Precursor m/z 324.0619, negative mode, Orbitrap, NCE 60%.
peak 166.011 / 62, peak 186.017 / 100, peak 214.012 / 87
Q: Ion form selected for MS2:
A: [M+Cl]-
Q: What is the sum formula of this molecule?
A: C13H14F3NO3
Q: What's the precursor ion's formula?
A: C13H14ClF3NO3-
Q: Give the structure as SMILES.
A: CC(C)(C)OC(=O)Nc1cc(C=O)cc(C(F)(F)F)c1
